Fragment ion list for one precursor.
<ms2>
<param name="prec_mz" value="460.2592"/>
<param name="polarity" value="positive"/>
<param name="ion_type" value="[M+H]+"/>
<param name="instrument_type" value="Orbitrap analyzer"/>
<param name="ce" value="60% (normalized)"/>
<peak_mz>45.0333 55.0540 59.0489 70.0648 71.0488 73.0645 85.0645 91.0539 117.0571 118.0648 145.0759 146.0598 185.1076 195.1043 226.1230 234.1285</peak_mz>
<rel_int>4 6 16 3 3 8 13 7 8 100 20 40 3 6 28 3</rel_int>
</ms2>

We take [M+H]+, so the intact neutral weighs 460.2592 - 1.0073 = 459.2519 Da.
Against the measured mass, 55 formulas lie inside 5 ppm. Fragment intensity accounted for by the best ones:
C28H33N3O3 -0.6 ppm, 100%
C23H34ClN7O +1.3 ppm, 100%
C22H34N7O2P +1.7 ppm, 100%
Equal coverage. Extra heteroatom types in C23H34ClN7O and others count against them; C28H33N3O3 stands (-0.6 ppm, RDBE 14).
The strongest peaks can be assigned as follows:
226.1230 C15H16NO+, loss of C13H18N2O2
146.0598 C9H8NO+, loss of C19H26N2O2
145.0759 C9H9N2+, loss of C19H25NO3
118.0648 C8H8N+, loss of C20H26N2O3
117.0571 C8H7N+, loss of C20H27N2O3
85.0645 C5H9O+, loss of C23H25N3O2
59.0489 C3H7O+, loss of C25H27N3O2
Fragment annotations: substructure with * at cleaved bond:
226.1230 *CN(*)c1ccc(-c2ccc(COC)cc2)cc1
146.0598 *C(=O)C1CC1c1ccccn1
118.0648 *C1CC1c1ccccn1
117.0571 *C1CC1c1ccccn1
What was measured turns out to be COCc1ccc(-c2ccc(N(CC(N)C(C)OC)C(=O)C3CC3c3ccccn3)cc2)cc1, i.e. C28H33N3O3.
